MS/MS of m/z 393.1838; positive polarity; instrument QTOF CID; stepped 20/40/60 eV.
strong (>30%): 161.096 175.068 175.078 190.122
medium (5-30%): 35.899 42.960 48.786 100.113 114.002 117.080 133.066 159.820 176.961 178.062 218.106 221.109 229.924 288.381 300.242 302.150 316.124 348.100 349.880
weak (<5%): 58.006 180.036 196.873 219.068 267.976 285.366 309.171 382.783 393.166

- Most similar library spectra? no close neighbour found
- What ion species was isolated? [M+H]+
- Give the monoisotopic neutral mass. 392.1761
- What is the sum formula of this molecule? C21H21FN6O
- Determine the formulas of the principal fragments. 221.109 C12H14FN2O+; 175.068 C10H8FN2+
- Give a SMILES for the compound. Cc1nc2c(C#N)cnn2c(C)c1CCC(=O)N1CCN(C)c2cc(F)ccc21
